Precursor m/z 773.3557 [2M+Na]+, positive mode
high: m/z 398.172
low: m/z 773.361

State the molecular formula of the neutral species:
C24H25NO3
Which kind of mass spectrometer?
Bruker timsTOF Pro 2
CE:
20 eV
Collision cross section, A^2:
274.6
